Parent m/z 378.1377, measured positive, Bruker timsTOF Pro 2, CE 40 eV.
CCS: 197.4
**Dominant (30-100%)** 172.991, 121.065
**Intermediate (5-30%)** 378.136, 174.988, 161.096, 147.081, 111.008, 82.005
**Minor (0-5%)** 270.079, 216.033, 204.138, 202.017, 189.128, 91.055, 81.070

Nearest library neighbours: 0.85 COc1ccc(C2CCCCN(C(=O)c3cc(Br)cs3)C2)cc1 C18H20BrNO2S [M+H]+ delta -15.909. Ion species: [M+H]+. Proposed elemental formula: C19H23NO5S. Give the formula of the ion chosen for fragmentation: C19H24NO5S+. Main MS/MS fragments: 270.079 C12H16NO4S+; 202.017 C7H8NO4S+; 172.991 C6H5O4S+; 161.096 C11H13O+; 147.081 C10H11O+; 121.065 C8H9O+; 91.055 C7H7+; 81.070 C6H9+. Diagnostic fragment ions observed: 121.065 = methoxybenzyl, 91.055 = benzyl/tropylium. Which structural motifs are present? amide, sulfone, methoxy, benzene ring, piperidine, furan. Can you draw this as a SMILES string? COc1ccc(CC2CCN(C(=O)c3ccc(S(C)(=O)=O)o3)CC2)cc1.
